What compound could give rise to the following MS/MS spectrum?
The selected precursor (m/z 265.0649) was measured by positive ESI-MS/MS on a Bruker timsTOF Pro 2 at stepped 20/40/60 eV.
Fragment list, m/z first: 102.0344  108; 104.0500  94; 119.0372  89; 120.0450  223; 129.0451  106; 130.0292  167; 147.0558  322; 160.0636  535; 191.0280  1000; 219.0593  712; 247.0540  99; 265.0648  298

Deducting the [M+H]+ adduct from the precursor gives 265.0649 - 1.0073 = 264.0576 Da.
Candidates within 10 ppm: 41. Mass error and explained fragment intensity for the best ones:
C12H12N2O3S +2.9 ppm, 100%
C7H13ClN6OS +6.1 ppm, 55%
C5H15ClFN4O3P +8.3 ppm, 53%
C12H12N2O3S accounts for m/z 219.0593 as C11H11N2OS+, something the runner-up C7H13ClN6OS cannot do.
Highest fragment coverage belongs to C12H12N2O3S, which deviates by +2.9 ppm and has RDBE 8.
Annotated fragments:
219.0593 C11H11N2OS+, loss of formic acid (or H2O + CO) (CH2O2)
191.0280 C9H7N2OS+, loss of C3H6O2 (methyl acetate or propionic acid)
160.0636 C9H8N2O+, loss of C3H5O2S
147.0558 C8H7N2O+, loss of C4H6O2S
130.0292 C8H4NO+, loss of C4H9NO2S
For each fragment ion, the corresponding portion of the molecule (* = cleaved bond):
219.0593 *C(C)SCc1nc2ccccc2c(=O)[nH]1
191.0280 *SCc1nc2ccccc2c(=O)[nH]1
160.0636 *Cc1nc2ccccc2c(=O)[nH]1
147.0558 *c1nc2ccccc2c(=O)[nH]1
Pretty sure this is 2-{[(4-oxo-3,4-dihydroquinazolin-2-yl)methyl]sulfanyl}propanoic acid, C12H12N2O3S, SMILES CC(SCc1nc2ccccc2c(=O)[nH]1)C(=O)O.
